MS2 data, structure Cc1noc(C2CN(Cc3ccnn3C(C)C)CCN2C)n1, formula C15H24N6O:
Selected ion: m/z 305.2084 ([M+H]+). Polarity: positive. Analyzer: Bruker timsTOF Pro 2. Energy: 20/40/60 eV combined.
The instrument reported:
81.0454[76%]  83.0614[2%]  97.0768[3%]  98.0846[38%]  111.0925[6%]  123.0925[65%]  179.1299[3%]  221.1772[100%]  305.2088[4%]
